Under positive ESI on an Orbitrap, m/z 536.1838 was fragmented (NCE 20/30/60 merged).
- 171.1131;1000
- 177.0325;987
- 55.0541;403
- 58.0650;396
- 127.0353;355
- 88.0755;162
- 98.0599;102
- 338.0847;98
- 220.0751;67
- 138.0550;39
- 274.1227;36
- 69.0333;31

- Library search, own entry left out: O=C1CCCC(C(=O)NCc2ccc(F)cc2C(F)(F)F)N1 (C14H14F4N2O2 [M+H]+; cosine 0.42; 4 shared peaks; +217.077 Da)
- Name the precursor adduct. [M+H]+
- Write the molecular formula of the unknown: C23H29F4N3O5S
- Functional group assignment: amide, sulfone, ketone, secondary amine, benzene ring, trifluoromethyl, aryl fluoride
- Give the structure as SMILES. c1cc(C(NC(CS(=O)(=O)CC2CC2)C(=O)NC(CC)C(=O)C(=O)NC2CC2)C(F)(F)F)ccc1F
